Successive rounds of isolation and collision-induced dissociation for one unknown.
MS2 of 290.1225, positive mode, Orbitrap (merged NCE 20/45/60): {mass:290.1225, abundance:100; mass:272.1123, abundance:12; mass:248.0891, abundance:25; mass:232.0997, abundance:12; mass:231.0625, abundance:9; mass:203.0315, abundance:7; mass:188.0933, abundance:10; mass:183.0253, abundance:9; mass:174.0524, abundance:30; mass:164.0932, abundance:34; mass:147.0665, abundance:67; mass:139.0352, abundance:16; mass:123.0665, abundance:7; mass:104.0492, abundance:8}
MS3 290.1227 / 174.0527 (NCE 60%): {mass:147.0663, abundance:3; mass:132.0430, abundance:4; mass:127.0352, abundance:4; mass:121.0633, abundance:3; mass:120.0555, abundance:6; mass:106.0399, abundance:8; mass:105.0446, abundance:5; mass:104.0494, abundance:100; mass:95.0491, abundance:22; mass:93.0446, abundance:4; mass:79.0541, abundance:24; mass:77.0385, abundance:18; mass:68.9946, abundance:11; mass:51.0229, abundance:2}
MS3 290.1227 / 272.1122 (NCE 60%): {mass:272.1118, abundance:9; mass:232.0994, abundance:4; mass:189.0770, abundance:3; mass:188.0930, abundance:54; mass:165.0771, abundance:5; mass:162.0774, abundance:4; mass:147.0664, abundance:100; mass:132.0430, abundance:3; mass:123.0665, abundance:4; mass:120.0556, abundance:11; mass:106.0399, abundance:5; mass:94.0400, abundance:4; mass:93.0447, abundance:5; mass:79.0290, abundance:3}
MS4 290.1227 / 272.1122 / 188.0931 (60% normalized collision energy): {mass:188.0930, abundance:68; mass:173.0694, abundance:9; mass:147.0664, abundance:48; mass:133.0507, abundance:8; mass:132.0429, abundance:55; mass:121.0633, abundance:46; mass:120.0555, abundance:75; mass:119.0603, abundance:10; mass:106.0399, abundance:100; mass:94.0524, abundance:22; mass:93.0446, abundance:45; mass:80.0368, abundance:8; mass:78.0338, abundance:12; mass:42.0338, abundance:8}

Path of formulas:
C11H15F3N5O+, minus H2O gives C11H13F3N5+, minus C2H3F3 gives C9H10N5+
adduct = [M+H]+
formula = C11H14F3N5O
smiles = Cc1nc(NC(CO)CC(F)(F)F)c2cnn(C)c2n1
